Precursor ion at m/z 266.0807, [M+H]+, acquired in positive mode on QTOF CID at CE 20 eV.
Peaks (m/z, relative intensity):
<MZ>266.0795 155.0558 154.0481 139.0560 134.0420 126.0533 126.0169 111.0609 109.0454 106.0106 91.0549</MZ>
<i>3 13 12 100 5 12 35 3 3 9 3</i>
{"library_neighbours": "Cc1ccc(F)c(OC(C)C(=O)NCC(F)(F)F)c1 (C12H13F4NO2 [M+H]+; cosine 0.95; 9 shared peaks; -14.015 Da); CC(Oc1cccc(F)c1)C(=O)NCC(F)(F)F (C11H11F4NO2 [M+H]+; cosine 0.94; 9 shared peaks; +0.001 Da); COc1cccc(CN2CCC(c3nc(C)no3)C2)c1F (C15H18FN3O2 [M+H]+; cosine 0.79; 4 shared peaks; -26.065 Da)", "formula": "C11H11F4NO2", "smiles": "FC(F)(F)CNC(=O)C(C)Oc1ccccc1F", "name": "2-(2-fluorophenoxy)-N-(2,2,2-trifluoroethyl)propanamide"}
